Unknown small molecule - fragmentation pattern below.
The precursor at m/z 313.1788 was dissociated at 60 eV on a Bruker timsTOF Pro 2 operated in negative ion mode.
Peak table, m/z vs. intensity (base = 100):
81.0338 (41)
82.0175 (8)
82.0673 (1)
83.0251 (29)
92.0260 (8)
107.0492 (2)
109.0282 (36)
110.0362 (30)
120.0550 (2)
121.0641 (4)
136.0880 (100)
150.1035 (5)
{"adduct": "[M-H]-", "neutral_mass": "314.1855", "precursor_ion": "C16H21N6O-", "fragments": "150.1035 C8H12N3-, 136.0880 C7H10N3-, 110.0362 C4H4N3O-, 92.0260 C4H2N3-", "formula": "C16H22N6O", "rdbe": "9", "groups": "aniline nitrogen, piperidine, pyrimidine", "smiles": "CC(C)c1nccc(NC2CCCN(c3ncc[nH]c3=O)C2)n1", "name": "3-(3-{[2-(propan-2-yl)pyrimidin-4-yl]amino}piperidin-1-yl)-1,2-dihydropyrazin-2-one"}
